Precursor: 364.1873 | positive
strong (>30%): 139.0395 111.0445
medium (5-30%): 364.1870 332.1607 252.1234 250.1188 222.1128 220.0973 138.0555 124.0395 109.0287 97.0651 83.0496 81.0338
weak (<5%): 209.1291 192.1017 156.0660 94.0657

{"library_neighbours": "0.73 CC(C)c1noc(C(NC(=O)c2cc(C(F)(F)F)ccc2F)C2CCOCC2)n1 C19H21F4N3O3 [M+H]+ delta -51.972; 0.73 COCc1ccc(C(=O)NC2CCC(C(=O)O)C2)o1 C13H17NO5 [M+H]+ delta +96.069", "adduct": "[M+H]+", "formula": "C18H25N3O5", "fragments": "332.1607 C17H22N3O4+; 252.1234 C13H18NO4+; 139.0395 C7H7O3+; 111.0445 C6H7O2+; 97.0651 C6H9O+", "smiles": "COCc1ccc(C(=O)NC(c2nc(C(C)C)no2)C2CCOCC2)o1", "name": "5-(methoxymethyl)-N-[(oxan-4-yl)[3-(propan-2-yl)-1,2,4-oxadiazol-5-yl]methyl]furan-2-carboxamide", "instrument": "Bruker timsTOF Pro 2", "collision_energy": "20/40/60 eV combined", "ccs": "190.5"}
